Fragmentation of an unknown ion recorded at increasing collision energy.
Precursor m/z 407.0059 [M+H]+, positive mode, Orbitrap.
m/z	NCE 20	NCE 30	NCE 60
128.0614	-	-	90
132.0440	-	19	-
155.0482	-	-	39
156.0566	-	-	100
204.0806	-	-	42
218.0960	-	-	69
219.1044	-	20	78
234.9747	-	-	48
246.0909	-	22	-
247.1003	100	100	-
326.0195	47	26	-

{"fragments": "247.1003 C17H13NO+, 246.0909 C17H12NO+, 219.1044 C16H13N+, 218.0960 C16H12N+, 132.0440 C8H6NO+, 128.0614 C10H8+", "formula": "C17H15BrN2O3S", "smiles": "NS(=O)(=O)c1cccc(NC(=O)C2C3Cc4c(Br)cccc4C32)c1"}
